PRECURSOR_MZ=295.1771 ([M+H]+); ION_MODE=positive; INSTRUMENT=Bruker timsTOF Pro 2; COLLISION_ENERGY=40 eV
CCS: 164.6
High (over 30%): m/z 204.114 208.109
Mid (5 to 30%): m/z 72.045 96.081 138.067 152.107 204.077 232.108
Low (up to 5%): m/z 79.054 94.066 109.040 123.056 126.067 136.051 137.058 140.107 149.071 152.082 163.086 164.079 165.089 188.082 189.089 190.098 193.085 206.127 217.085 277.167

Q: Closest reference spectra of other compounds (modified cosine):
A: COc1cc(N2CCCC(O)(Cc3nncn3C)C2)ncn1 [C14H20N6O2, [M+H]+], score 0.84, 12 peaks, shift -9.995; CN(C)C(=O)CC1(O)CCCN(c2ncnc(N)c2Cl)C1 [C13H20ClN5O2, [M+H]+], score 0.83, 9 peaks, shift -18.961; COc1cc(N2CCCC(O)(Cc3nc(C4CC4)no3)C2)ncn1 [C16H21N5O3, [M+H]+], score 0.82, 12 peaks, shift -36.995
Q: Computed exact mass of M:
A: 294.1692
Q: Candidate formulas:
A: C14H22N4O3 (+2.2 ppm), C12H27N2O4P (-3.5 ppm), C12H19FN8 (-6.3 ppm), C14H22F4N2 (-7.1 ppm), C11H26N4O3S (-9.3 ppm); 13 CHNOPSFCl formulas within 10 ppm
Q: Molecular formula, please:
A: C14H22N4O3
Q: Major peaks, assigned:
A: 232.108 C12H14N3O2+, 208.109 C10H14N3O2+, 204.114 C11H14N3O+, 152.107 C9H14NO+, 138.067 C6H8N3O+
Q: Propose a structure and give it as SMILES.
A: COc1cc(N2CCCC(O)(CC(=O)N(C)C)C2)ncn1
